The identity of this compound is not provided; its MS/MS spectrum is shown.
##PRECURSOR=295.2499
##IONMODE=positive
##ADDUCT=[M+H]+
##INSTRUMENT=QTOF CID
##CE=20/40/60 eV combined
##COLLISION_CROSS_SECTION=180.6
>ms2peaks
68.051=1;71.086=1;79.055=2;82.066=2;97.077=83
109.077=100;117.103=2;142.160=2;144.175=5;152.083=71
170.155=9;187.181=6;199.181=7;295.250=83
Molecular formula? C16H30N4O. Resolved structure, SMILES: C(=O)(NCc1c(C)n[nH]c1C)N(CC(C)C)CC(C)(C)C.
